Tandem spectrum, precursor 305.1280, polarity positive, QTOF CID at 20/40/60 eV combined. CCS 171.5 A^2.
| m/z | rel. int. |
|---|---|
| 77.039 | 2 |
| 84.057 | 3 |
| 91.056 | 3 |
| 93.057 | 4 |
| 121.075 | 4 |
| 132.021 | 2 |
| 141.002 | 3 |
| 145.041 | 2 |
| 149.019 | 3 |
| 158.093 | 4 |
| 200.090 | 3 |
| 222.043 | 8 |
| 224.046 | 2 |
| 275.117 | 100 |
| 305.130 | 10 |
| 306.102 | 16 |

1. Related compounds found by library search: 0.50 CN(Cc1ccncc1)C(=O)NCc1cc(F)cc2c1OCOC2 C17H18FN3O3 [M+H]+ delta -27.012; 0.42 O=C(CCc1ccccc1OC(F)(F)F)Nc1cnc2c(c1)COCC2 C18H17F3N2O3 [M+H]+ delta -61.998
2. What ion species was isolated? [M+Na]+
3. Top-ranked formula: C14H19FN2O3
4. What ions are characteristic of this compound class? 77.039 = phenyl
5. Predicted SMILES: CC(C)CNC(=O)NCc1cc(F)cc2c1OCOC2
